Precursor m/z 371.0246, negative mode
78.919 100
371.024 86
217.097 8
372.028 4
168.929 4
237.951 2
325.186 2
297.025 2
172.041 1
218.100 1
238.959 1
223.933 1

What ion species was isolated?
[M-H]-
Elemental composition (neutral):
C14H17BrN2O5
Formula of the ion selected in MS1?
C14H16BrN2O5-
Annotated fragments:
217.097 C12H13N2O2-, 168.929 C6H2BrO-, 78.919 Br-
Putative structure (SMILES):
C(CN(C)C)N(CC(=O)O)C(=O)c1cc(Br)c2c(c1)OCO2
Which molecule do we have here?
2-[1-(7-bromo-1,3-dioxaindan-5-yl)-N-[2-(dimethylamino)ethyl]formamido]acetic acid
Instrument:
Bruker timsTOF Pro 2
Energy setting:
stepped 20/40/60 eV
Collision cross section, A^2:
192.8
